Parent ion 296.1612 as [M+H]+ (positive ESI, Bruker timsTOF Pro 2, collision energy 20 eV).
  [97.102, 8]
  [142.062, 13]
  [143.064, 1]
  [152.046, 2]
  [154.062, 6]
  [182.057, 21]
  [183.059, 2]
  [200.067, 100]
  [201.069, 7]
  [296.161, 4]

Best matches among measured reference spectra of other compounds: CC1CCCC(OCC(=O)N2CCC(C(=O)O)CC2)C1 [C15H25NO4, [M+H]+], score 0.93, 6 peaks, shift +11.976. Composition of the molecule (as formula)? C14H21N3O4. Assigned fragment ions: 200.067 C7H10N3O4+; 182.057 C7H8N3O3+; 154.062 C6H8N3O2+; 142.062 C5H8N3O2+; 97.102 C7H13+. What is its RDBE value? 6. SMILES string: CC1CCCC(OCC(=O)Nc2ccn(CC(=O)O)n2)C1.
